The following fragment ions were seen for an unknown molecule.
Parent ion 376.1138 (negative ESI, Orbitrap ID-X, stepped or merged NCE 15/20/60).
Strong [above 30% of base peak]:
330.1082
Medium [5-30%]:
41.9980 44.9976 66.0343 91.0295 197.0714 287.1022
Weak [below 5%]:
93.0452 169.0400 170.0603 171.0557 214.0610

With [M+HCOO]- as the ion type, we get M = 376.1138 - 44.9982 = 331.1156.
With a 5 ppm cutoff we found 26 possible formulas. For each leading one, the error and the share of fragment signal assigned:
C17H18FN3OS +0.4 ppm, 100%
C10H18N7O4P -0.6 ppm, 98%
C16H17N3O5 -3.7 ppm, 100%
Fragment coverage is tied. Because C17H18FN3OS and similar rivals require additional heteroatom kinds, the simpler C16H17N3O5 is chosen (-3.7 ppm; RDBE 10).
Candidate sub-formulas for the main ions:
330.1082 C16H16N3O5-, loss of formic acid from the adduct (CH2O2)
287.1022 C15H15N2O4-, loss of C2H3NO3
91.0295 C5H3N2-, loss of C12H15NO7
41.9980 CNO-, loss of C16H18N2O6; cyanate
What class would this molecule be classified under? Nucleosides, nucleotides, and analogues > Pyrimidine nucleosides > Pyrimidine 2-deoxyribonucleosides
The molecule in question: N4-Benzoyl-2'-deoxycytidine (C16H17N3O5), SMILES O=C(Nc1ccn(C2CC(O)C(CO)O2)c(=O)n1)c1ccccc1.
